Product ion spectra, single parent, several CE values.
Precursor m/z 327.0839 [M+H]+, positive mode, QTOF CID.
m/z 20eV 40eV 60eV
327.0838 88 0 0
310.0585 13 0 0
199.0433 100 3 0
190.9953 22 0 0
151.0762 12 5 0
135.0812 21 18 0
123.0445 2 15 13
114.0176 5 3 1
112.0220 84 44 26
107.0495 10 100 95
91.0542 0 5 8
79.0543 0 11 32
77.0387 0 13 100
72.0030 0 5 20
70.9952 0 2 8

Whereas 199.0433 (C9H11O3S+) is the most intense fragment under gentle conditions, 77.0387 (C6H5+) prevails under harsh ones.
Elemental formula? C14H18N2O3S2. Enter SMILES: CCOc1ccc(S(=O)(=O)NCc2nc(C)cs2)c(C)c1.
